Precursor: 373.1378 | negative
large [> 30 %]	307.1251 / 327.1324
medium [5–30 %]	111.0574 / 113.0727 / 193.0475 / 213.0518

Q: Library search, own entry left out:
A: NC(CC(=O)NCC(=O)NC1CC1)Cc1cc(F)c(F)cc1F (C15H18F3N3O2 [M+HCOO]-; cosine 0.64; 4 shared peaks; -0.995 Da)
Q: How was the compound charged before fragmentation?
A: [M+HCOO]-
Q: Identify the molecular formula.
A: C16H19F3N2O2
Q: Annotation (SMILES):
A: CC(CC(=O)N1CCC(C(N)=O)C1)c1ccc(C(F)(F)F)cc1
Q: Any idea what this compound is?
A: 1-{3-[4-(trifluoromethyl)phenyl]butanoyl}pyrrolidine-3-carboxamide
Q: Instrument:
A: Bruker timsTOF Pro 2
Q: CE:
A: stepped 20/40/60 eV
Q: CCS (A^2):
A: 183.8
